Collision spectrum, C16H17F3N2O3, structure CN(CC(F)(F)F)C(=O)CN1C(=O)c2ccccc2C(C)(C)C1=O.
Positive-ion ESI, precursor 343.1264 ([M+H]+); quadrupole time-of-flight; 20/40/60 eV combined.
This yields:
<peaks>
[91.0552,4]
[115.0551,11]
[117.0708,28]
[131.0501,7]
[145.0657,64]
[159.0684,5]
[174.0923,43]
[202.0873,100]
[230.0822,63]
</peaks>
